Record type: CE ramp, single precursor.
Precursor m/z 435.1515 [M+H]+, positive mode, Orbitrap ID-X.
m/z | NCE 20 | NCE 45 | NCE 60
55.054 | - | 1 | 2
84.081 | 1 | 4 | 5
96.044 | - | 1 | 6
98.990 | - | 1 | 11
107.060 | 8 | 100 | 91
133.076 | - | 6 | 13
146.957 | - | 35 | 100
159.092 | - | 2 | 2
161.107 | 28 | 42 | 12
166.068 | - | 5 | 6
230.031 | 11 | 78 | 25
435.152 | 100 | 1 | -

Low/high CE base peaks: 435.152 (C20H27N4O3S2+) / 146.957 (C4H3O2S2+).
{"fragments": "230.031 C9H12NO2S2+, 161.107 C10H13N2+, 146.957 C4H3O2S2+, 133.076 C8H9N2+, 107.060 C6H7N2+", "formula": "C20H26N4O3S2", "smiles": "C(=O)(NC1CCN(c2ccccn2)CC1)C1CCCCN1S(=O)(=O)c1cccs1"}
